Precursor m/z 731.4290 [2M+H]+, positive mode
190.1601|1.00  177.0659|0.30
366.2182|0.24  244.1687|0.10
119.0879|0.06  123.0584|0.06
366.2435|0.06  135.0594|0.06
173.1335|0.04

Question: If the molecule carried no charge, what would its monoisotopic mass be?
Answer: 365.2103
Question: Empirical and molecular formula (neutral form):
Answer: C22H27N3O2
Question: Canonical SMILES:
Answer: CCc1ccc(C2CCCN(C(=O)CCNC(=O)c3ccncc3)C2)cc1
Question: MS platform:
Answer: Bruker timsTOF Pro 2
Question: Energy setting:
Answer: 60 eV
Question: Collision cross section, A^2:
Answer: 287.2
